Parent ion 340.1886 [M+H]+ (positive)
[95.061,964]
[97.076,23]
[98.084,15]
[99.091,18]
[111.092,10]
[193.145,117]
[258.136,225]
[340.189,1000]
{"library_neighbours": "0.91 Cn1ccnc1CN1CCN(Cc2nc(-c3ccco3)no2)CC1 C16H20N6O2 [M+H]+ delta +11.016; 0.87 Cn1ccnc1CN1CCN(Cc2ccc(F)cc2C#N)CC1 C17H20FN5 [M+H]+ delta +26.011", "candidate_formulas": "C14H30NO6P (+0.7 ppm), C17H21N7O (+1.7 ppm), C21H25NO3 (-6.3 ppm), C16H28F3NOS (-9.0 ppm); 34 CHNOPSFCl formulas within 10 ppm", "formula": "C17H21N7O", "fragments": "258.136 C13H16N5O+; 193.145 C10H17N4+; 95.061 C5H7N2+", "groups": "tertiary amine; pyridine; piperazine; imidazole", "smiles": "Cn1ccnc1CN1CCN(Cc2nc(-c3cccnc3)no2)CC1", "instrument": "Bruker timsTOF Pro 2", "collision_energy": "20 eV", "ccs": "182.9"}
